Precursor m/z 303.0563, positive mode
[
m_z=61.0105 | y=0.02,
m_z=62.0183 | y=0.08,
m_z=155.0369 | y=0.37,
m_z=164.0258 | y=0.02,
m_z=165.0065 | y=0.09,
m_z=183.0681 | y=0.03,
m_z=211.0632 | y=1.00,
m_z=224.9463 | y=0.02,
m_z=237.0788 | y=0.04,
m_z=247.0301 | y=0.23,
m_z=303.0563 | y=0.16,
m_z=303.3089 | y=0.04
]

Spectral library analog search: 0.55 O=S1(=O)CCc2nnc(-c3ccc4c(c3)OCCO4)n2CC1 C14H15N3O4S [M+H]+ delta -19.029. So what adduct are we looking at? [M+H]+. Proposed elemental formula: C12H15ClN2O3S. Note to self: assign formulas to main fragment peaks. 247.0301 C9H12ClN2O2S+; 211.0632 C10H12ClN2O+; 155.0369 C7H8ClN2+. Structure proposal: CCC(=O)Nc1ccc(Cl)c(N2CCCS2(=O)=O)c1. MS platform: Orbitrap ID-X. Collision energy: 30% (normalized).
